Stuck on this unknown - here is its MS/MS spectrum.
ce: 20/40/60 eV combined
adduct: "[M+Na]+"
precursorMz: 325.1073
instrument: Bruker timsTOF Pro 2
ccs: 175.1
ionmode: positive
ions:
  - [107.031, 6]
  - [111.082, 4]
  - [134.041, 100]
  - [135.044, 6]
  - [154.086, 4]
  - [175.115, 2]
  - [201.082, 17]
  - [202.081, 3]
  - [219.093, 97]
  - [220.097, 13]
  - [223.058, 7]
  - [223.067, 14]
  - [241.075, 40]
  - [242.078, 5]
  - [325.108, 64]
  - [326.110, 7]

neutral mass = 302.1179
precursor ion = C15H15FN4NaO2+
fragments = 241.075 C12H11FN2NaO+; 219.093 C12H12FN2O+; 134.041 C8H5FN+
formula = C15H15FN4O2
rdbe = 10
groups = alcohol, tertiary amine, nitrile, benzene ring, pyrrolidine, aryl fluoride
smiles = Cc1noc(C2CC(O)CN2Cc2ccc(F)cc2C#N)n1
